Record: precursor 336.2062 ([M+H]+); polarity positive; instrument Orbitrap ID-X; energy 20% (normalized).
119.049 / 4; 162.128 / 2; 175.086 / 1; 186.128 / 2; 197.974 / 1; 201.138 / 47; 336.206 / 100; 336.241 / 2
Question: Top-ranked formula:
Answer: C21H25N3O
Question: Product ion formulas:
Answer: 201.138 C13H17N2+, 119.049 C8H7O+
Question: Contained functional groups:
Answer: amide; aniline nitrogen; benzene ring; piperidine
Question: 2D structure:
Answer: CC(=NNC(=O)c1ccccc1C)c1ccc(N2CCCCC2)cc1
